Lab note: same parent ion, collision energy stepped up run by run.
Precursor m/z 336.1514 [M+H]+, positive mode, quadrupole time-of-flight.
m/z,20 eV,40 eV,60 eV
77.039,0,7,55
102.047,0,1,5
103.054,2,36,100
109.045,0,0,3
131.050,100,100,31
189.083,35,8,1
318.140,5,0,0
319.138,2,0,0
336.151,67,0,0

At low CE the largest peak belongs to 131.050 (C9H7O+); by high CE, 103.054 (C8H7+) is largest.
Question: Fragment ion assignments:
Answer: 189.083 C11H10FN2+; 131.050 C9H7O+; 103.054 C8H7+; 77.039 C6H5+
Question: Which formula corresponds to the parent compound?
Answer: C20H18FN3O
Question: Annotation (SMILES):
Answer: C=Cc1ccc(C(=O)NCCc2ccn(-c3ccc(F)cc3)n2)cc1
